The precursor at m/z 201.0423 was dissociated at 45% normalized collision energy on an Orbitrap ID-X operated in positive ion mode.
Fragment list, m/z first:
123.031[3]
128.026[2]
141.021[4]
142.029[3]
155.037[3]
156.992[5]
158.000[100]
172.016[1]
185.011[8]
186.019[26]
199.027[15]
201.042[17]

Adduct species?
[M+H]+
Neutral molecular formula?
C8H9ClN2O2
Report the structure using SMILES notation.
OC(=O)c1cnc(N(C)C)c(Cl)c1
